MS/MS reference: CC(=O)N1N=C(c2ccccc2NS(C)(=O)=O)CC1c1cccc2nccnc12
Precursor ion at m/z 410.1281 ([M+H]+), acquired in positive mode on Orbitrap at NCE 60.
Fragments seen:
large, over 30%: 127.0122 160.0868 [C9H10N3+] 288.1243 [C17H14N5+]
medium, 5 to 30%: 133.0759 [C8H9N2+] 202.0975 [C11H12N3O+] 241.1082 [C13H13N4O+] 260.1177 261.1132 271.0977 [C17H11N4+] 273.1132 [C17H13N4+] 289.1317
small, up to 5%: 125.0151 131.0603 [C8H7N2+] 143.0602 [C9H7N2+] 245.0951 246.1022
